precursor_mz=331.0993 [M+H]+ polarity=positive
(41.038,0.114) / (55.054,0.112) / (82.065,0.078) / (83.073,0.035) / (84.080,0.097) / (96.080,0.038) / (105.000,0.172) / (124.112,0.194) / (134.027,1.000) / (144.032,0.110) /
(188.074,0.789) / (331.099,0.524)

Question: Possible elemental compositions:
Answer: C13H19ClN4O2S (+0.9 ppm), C13H18F4O3S (+2.3 ppm), C9H17F3N6S2 (+3.6 ppm), C17H16FN2O2P (-4.0 ppm), C22H10N4 (+4.5 ppm); 41 CHNOPSFCl formulas within 5 ppm
Question: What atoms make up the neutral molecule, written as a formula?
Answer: C13H19ClN4O2S
Question: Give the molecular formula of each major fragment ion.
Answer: 188.074 C8H14NO2S+, 134.027 C4H8NO2S+, 105.000 C3H5O2S+
Question: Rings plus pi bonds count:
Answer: 6
Question: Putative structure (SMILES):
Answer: CN(c1ncc(Cl)cn1)C1CCN(S(=O)(=O)C2CC2)CC1
Question: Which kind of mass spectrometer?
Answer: Orbitrap ID-X
Question: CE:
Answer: stepped or merged NCE 20/30/60
